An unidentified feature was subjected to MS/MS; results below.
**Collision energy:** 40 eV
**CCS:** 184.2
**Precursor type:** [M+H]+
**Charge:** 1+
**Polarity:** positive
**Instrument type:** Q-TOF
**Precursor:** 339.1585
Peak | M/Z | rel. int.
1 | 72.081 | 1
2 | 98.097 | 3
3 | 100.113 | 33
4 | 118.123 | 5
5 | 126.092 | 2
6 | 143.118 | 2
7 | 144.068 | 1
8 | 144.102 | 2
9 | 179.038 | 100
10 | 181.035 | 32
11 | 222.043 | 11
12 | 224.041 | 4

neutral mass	338.1510
precursor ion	C16H24ClN4O2+
fragments	222.043 C10H9ClN3O+, 179.038 C9H8ClN2+, 118.123 C6H16NO+, 100.113 C6H14N+
formula	C16H23ClN4O2
rdbe	7
groups	alcohol; urea; benzene ring; imidazole; aryl chloride
smiles	CCN(CC(C)(C)O)C(=O)NC(C)c1nc2cc(Cl)ccc2[nH]1
